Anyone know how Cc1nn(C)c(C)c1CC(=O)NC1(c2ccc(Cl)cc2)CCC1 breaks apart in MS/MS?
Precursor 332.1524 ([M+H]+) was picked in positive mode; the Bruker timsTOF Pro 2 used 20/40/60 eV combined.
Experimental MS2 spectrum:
m/e;I(rel);annotation
82.0653;183;C5H8N+
123.0922;999;C7H11N2+
129.0703;50;C10H9+
130.0778;63;C10H10+
137.0158;99;C8H6Cl+
151.0872;184;C8H11N2O+
154.0423;64;C8H9ClN+
165.0470;50;C10H10Cl+
168.1138;70;C8H14N3O+
304.1218;206;C16H19ClN3O+
332.1534;980;C18H23ClN3O+
Collision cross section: 182.5
